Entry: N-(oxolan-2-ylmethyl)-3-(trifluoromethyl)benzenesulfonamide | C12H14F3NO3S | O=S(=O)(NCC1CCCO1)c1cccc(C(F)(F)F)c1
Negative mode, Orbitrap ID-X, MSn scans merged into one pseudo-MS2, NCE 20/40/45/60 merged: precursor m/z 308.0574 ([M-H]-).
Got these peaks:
strong (>30%): 160.0378 308.0574 [C12H13F3NO3S-]
medium (5-30%): 64.9698 [HO2S-] 100.0193 120.0255 145.0270 [C7H4F3-] 244.0951
weak (<5%): 63.9621 [O2S-]
